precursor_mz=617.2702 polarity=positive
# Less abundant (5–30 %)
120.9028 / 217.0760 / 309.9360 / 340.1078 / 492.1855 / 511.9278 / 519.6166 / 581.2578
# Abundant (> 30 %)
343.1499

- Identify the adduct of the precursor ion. [2M+Na]+
- What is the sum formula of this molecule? C15H23NO3S
- Total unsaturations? 5
- Which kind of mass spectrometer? Bruker timsTOF Pro 2
- CE: 40 eV
- Collision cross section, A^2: 234.3
